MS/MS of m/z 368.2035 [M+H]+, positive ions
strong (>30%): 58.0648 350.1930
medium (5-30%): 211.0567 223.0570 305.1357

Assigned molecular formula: C23H29NOS
Main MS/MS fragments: 350.1930 C23H28NS+, 305.1357 C21H21S+, 223.0570 C15H11S+, 211.0567 C14H11S+, 58.0648 C3H8N+
Which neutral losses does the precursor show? H2O (water) to 350.1930
Structure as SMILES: CN(C)CC1CCCCC1C1(O)c2ccccc2CSc2ccccc21
Compound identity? 11-)2-)(dimethylamino)methyl(cyclohexyl(-6H-benzo)c()1(benzothiepin-11-ol
MS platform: Orbitrap ID-X
Collision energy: NCE 30%
